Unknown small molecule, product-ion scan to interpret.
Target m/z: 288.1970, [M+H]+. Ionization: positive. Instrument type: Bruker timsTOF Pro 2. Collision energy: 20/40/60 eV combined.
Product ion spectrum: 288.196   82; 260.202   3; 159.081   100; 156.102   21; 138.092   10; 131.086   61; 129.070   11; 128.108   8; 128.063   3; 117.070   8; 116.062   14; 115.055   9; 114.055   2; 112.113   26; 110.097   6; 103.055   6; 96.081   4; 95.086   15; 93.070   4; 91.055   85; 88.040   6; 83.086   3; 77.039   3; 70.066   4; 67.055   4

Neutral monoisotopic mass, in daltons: 287.1885
Give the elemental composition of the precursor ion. C18H26NO2+
Fragment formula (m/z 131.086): C10H11+
What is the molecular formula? C18H25NO2
DBE: 7
SMILES: C1CC(CO)CCCN1C(=O)C1(Cc2ccccc2)CC1
